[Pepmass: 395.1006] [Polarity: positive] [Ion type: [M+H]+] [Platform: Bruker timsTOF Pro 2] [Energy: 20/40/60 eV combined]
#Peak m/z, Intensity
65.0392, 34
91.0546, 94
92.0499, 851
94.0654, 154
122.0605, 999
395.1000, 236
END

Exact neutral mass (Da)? 394.0922. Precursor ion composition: C20H19N4OS2+. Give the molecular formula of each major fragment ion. 122.0605 C7H8NO+, 94.0654 C6H8N+, 92.0499 C6H6N+, 91.0546 C7H7+. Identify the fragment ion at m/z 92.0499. C6H6N+. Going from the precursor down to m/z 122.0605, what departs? C13H11N3S2. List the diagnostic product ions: 91.0546 = benzyl/tropylium. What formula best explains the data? C20H18N4OS2. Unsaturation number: 14. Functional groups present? methoxy, thioether, benzene ring, pyridine, thiophene. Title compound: 3-({[4-benzyl-5-(thiophen-2-yl)-4H-1,2,4-triazol-3-yl]sulfanyl}methyl)-2-methoxypyridine. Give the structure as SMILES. COc1ncccc1CSc1nnc(-c2cccs2)n1Cc1ccccc1.
